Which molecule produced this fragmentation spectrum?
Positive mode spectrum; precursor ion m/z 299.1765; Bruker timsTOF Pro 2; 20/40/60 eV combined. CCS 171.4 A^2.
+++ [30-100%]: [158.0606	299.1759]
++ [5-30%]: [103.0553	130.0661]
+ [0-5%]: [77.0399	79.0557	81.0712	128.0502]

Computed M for [M+H]+: 299.1765 - 1.0073 = 298.1692
Only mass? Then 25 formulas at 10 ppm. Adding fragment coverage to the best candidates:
C9H24FN6O2P +3.3 ppm, 93%
C18H22N2O2 +3.7 ppm, 100%
C8H20F2N8O2 +5.0 ppm, 93%
Formula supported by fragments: C18H22N2O2, +3.7 ppm, RDBE 9.
The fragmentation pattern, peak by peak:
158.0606 C10H8NO+, loss of C8H15NO
130.0661 C9H8N+, loss of C9H15NO2; indolylmethyl (quinolinium)
77.0399 C6H5+, loss of C12H18N2O2; phenyl
Possible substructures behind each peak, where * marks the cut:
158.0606 *C(=O)c1cn(C)c2ccccc12
130.0661 *c1cn(C)c2ccccc12
Verdict: 3-(3-cyclobutylmorpholine-4-carbonyl)-1-methyl-1H-indole, formula C18H22N2O2, SMILES Cn1cc(C(=O)N2CCOCC2C2CCC2)c2ccccc21.
